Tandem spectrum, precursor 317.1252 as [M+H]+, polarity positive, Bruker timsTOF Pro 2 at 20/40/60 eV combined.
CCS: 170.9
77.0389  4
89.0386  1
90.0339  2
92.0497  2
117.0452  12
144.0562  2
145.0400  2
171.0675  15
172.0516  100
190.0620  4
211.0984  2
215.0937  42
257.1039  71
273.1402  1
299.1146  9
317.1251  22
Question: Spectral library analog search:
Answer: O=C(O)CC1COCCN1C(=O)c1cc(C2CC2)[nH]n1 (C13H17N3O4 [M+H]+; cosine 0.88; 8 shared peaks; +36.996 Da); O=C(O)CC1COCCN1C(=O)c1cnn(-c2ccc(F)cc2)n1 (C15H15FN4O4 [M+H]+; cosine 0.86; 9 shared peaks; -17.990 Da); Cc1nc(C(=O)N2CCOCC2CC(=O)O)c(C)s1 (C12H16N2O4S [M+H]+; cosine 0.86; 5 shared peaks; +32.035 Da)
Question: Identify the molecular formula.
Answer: C15H16N4O4
Question: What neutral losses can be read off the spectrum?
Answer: H2O (water) to 299.1146, C2H4O2 (acetic acid) to 257.1039
Question: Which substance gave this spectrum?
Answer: 2-[4-(1-phenyl-1H-1,2,4-triazole-3-carbonyl)morpholin-3-yl]acetic acid
Question: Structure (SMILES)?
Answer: O=C(O)CC1COCCN1C(=O)c1ncn(-c2ccccc2)n1
